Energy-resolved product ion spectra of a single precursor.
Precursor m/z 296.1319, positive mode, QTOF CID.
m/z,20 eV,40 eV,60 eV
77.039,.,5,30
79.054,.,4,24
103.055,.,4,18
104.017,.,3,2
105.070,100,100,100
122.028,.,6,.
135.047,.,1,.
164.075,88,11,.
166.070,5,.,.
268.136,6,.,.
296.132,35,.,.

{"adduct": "[M+H]+", "formula": "C15H21NO3S", "smiles": "Cc1cccc(CC(=O)N2CCC(C)S(=O)(=O)CC2)c1"}
